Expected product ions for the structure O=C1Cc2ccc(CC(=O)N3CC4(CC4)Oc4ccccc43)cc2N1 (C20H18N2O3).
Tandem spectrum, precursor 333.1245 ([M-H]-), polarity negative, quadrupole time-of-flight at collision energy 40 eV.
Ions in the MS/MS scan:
107.0382 (3), 108.0450 (2), 118.0305 (12), 130.0665 (4), 132.0462 (16), 132.0818 (6), 134.0255 (3), 144.0456 (32), 145.0535 (36), 146.0612 (13), 158.0618 (3), 160.0771 (100), 172.0405 (60), 333.1248 (61)
CCS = 182.0
